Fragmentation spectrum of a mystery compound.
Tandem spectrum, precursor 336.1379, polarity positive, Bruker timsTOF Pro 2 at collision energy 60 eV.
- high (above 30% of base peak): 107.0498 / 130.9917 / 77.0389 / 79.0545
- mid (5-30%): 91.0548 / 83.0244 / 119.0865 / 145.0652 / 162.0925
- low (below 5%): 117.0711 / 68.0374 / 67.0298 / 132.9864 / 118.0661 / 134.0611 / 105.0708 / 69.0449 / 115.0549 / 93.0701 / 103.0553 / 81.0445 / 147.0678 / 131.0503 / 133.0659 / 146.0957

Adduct [M+H]+ -> M = 336.1379 - 1.0073 = 335.1306 Da
Formula: C16H21N3O3S, +0.8 ppm, RDBE 8 (one of 56 candidates at 10 ppm).
Peak-by-peak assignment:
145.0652 C10H9O+, loss of C6H13N3O2S
130.9917 C3H3N2O2S+, loss of C13H19NO
119.0865 C9H11+, loss of C7H11N3O3S
107.0498 C7H7O+, loss of C9H15N3O2S
91.0548 C7H7+, loss of C9H15N3O3S; benzyl/tropylium
79.0545 C6H7+, loss of C10H15N3O3S
77.0389 C6H5+, loss of C10H17N3O3S; phenyl
Fragment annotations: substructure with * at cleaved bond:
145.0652 *Cc1ccccc1OC(C)C*
130.9917 *n1cc(S(*)(=O)=O)cn1
107.0498 *Cc1ccccc1O*
91.0548 *Cc1ccccc1*
Solution: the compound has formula C16H21N3O3S and SMILES CC1CN(S(=O)(=O)c2cnn(C(C)C)c2)Cc2ccccc2O1.
